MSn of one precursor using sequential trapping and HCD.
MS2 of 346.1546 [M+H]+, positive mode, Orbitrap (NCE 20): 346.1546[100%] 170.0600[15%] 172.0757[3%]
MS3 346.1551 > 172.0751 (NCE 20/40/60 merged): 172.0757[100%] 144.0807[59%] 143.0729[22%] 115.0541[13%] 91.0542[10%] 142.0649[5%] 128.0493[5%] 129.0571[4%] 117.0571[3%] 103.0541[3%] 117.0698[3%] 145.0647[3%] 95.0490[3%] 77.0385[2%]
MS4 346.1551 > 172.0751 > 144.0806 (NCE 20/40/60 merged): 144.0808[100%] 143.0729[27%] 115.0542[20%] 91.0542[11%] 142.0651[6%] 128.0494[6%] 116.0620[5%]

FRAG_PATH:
C21H20N3O2+ -(C10H10N2O)-> C11H10NO+ -(CO)-> C10H10N+
FORMULA: C21H19N3O2
SMILES: Cc1ccnc2ccc(C(=O)N3Cc4ccccc4CC3C(N)=O)cc12
